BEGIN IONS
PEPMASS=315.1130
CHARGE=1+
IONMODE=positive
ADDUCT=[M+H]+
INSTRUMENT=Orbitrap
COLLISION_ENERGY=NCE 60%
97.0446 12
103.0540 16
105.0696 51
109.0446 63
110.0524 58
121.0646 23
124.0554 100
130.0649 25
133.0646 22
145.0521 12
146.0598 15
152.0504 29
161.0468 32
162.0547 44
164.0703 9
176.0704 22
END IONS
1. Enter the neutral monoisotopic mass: 314.1067
2. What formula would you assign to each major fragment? 162.0547 C9H8NO2+; 161.0468 C9H7NO2+; 124.0554 C7H7FN+; 109.0446 C7H6F+; 105.0696 C8H9+
3. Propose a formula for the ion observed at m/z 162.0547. C9H8NO2+
4. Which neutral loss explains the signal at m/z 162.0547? C8H8FNO
5. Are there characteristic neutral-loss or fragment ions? 109.0446 = fluorobenzyl
6. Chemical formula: C17H15FN2O3
7. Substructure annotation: amide; lactam; benzene ring; aryl fluoride
8. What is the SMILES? O=C(COc1cccc2c1CCNC2=O)Nc1ccc(F)cc1
